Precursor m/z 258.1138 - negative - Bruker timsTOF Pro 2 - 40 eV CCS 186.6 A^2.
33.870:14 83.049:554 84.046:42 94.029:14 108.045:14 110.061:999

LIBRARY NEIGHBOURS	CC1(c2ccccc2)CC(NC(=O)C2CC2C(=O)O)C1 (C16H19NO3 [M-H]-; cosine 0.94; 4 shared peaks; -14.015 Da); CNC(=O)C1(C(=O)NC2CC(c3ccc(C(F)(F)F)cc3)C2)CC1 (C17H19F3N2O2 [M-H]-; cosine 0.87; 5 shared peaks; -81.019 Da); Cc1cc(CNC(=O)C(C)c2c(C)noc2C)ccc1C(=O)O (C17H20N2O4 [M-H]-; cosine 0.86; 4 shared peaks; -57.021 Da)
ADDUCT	[M-H]-
FORMULA	C15H17NO3
FRAGMENTS	110.061 C6H8NO-; 84.046 C4H6NO-; 83.049 C5H7O-
SMILES	O=C(O)C1CC1C(=O)NC1CC(c2ccccc2)C1
